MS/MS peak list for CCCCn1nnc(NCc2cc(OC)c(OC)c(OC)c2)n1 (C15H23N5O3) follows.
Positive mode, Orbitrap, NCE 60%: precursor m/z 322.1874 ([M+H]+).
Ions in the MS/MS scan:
**Big peaks (above 30% of base peak)** 98.046 [C2H4N5+] 148.052 181.086 [C10H13O3+]
**Mid-size peaks (5-30%)** 42.034 57.070 [C4H9+] 70.040 137.059 [C8H9O2+] 138.067
